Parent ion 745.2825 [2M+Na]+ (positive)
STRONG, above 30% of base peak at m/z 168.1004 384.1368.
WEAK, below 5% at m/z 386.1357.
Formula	C18H23N3O3S
Fragments	168.1004 C7H15NNaO2+
Rdbe	9
Smiles	O=C(Nc1ncc(Cc2ccccc2)s1)N1CCCC(OCCO)C1
Instrument	Bruker timsTOF Pro 2
Collision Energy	40 eV
Ccs	250.1
